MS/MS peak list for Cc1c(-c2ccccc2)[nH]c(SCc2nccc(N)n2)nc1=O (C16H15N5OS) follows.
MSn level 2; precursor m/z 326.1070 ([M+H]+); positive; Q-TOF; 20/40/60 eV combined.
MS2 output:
115.0547[5],
117.0706[7],
123.0019[8] (C5H3N2S+),
134.0593[7],
140.0286[59] (C5H6N3S+),
158.0608[6],
187.0873[13] (C11H11N2O+),
262.0824[7],
264.1244[6],
292.1198[27],
293.1264[31],
326.1077[100] (C16H16N5OS+)
CCS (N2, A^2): 173.7
